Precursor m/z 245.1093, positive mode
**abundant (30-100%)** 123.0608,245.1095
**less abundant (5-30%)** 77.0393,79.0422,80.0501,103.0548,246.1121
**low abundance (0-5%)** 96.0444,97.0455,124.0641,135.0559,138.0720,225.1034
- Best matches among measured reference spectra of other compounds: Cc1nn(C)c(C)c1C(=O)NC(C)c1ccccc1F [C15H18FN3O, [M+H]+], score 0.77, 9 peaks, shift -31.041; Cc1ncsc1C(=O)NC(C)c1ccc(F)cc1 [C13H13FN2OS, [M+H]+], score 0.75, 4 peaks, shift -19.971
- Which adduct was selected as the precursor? [M+H]+
- Best-fit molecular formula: C14H13FN2O
- Give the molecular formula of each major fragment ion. 135.0559 C7H7N2O+; 123.0608 C8H8F+; 103.0548 C8H7+
- Annotation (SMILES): Cc1cc(CNC(=O)c2ccncc2)ccc1F
- Which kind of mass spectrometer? Bruker timsTOF Pro 2
- Energy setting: 20/40/60 eV combined
- Collision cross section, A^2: 167.9
